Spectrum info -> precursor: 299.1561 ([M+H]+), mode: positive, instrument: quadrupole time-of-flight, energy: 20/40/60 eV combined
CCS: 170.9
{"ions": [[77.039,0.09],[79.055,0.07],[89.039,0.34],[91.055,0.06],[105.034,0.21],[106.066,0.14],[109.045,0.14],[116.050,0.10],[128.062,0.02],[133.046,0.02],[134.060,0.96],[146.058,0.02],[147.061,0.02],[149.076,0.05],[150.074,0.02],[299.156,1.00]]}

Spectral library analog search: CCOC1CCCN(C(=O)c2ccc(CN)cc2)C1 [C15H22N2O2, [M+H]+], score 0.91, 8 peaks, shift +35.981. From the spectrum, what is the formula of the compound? C18H19FN2O. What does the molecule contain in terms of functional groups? amide; primary amine; benzene ring; aryl fluoride. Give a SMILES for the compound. CC1c2c(F)cccc2CCN1C(=O)c1ccc(CN)cc1. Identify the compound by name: 1-[4-(8-fluoro-1-methyl-1,2,3,4-tetrahydroisoquinoline-2-carbonyl)phenyl]methanamine.
